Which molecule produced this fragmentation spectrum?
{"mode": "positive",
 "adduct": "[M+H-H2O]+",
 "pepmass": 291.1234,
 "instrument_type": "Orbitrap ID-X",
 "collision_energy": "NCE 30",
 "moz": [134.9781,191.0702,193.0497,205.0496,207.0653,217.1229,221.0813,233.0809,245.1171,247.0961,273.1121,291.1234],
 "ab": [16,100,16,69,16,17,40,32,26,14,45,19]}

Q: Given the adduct [M+H-H2O]+, what is the neutral mass? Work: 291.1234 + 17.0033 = 308.1267 Da.
Only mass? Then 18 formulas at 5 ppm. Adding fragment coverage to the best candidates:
C9H20N6O4S 0.0 ppm, 96%
C13H21FO7 -1.4 ppm, 16%
C17H16N4O2 -2.1 ppm, 10%
C16H20O6 +2.3 ppm, 96%
C14H22F2O3S +3.0 ppm, 92%
Result: C16H20O6 (+2.3 ppm, RDBE 7). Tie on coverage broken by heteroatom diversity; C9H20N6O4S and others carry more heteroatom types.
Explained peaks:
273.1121 C16H17O4+, loss of water (H2O)
245.1171 C15H17O3+, loss of CH2O2
233.0809 C13H13O4+, loss of C3H6O
221.0813 C12H13O4+, loss of C4H6O
217.1229 C14H17O2+, loss of C2H2O3
205.0496 C11H9O4+, loss of C5H10O
191.0702 C11H11O3+, loss of C5H8O2
Matched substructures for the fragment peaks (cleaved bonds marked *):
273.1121 *C(C)CC(*)Cc1cc2cc(OC)cc(OC)c2c(=O)o1
221.0813 *Cc1cc2cc(OC)cc(OC)c2c(=O)o1
205.0496 *c1cc2cc(OC)cc(OC)c2c(=O)o1
Best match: COc1cc(OC)c2c(=O)oc(CC(O)CC(C)O)cc2c1 [C16H20O6]
